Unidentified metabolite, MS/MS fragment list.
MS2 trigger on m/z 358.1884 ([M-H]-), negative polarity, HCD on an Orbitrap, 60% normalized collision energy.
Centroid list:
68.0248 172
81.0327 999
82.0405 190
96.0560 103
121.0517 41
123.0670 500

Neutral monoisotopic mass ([M-H]-): 358.1884 + 1.0073 = 359.1957 Da
21 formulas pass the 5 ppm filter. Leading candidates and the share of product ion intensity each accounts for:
C18H25N5O3 -0.2 ppm, 95%
C16H27F2N5S +0.4 ppm, 95%
C13H26ClN9O +2.2 ppm, 95%
C12H26N9O2P +2.7 ppm, 95%
Tied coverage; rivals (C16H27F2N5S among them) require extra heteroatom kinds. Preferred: C18H25N5O3, -0.2 ppm, RDBE 9.
Consistent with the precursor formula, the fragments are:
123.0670 C5H7N4-, loss of C13H17NO3
121.0517 C5H5N4-, loss of C13H19NO3
82.0405 C3H4N3-, loss of C15H20N2O3
81.0327 C3H3N3-, loss of C15H21N2O3
68.0248 C2H2N3-, loss of C16H22N2O3
Structural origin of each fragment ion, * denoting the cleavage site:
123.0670 *N1CCn2cnnc2C1
121.0517 *N1CCn2cnnc2C1
68.0248 *c1nncn1*
What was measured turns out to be COc1ccc(CC(C)CNC(=O)N2CCn3cnnc3C2)cc1OC, i.e. C18H25N5O3.
